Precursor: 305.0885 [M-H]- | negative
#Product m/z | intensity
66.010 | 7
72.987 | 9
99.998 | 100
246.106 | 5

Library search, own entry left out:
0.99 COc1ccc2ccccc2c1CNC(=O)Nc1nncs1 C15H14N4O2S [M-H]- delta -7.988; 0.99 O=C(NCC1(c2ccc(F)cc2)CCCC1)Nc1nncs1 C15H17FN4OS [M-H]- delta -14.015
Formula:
C14H15FN4OS
Which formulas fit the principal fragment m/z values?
99.998 C2H2N3S-
Functional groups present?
urea, benzene ring, aryl fluoride
Which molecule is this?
1-[cyclobutyl(4-fluorophenyl)methyl]-3-(1,3,4-thiadiazol-2-yl)urea
Which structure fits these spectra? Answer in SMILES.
C(=O)(Nc1nncs1)NC(c1ccc(F)cc1)C1CCC1
Instrument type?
Bruker timsTOF Pro 2
Energy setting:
40 eV
Collision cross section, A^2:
175.1
